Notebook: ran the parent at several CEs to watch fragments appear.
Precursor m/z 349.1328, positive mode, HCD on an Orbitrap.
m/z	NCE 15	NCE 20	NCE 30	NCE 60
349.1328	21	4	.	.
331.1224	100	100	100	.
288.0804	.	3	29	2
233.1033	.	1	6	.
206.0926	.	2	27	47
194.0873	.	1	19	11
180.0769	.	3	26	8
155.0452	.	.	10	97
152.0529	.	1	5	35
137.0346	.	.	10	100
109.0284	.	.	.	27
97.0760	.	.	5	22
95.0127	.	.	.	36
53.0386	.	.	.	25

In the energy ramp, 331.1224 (C16H19N4O2S+) starts as the base peak and 137.0346 (C6H5N2O2+) ends as it.
ADDUCT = [M+H]+
FRAGMENTS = 331.1224 C16H19N4O2S+, 288.0804 C14H14N3O2S+, 206.0926 C10H12N3O2+, 194.0873 C10H14N2S+, 180.0769 C8H10N3O2+, 152.0529 C8H10NS+, 137.0346 C6H5N2O2+, 97.0760 C5H9N2+
FORMULA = C16H20N4O3S
SMILES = Cn1nc(C(=O)N2CCN(CC(O)c3cccs3)CC2)ccc1=O
